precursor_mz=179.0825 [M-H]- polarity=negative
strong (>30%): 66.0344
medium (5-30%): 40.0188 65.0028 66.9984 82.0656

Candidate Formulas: C9H12N2O2 (-0.6 ppm), C4H13ClN6 (+4.2 ppm)
Formula: C9H12N2O2
Groups: carboxylic acid, pyrazole
Smiles: Cn1nc2c(c1C(=O)O)CCCC2
Name: 2-Methyl-4,5,6,7-tetrahydro-2H-indazole-3-carboxylic acid
Instrument: Orbitrap ID-X
Collision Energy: NCE 60
